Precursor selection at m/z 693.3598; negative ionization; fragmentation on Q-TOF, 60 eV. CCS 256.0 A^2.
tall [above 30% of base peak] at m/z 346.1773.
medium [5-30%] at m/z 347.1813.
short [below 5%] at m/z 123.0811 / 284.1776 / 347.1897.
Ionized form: [2M-H]-
Give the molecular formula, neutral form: C18H25N3O4
Structure, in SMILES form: C1(C2CCC(C(=O)O)O2)CCN(C(=O)c2cc(C3CC3)n(C)n2)CC1
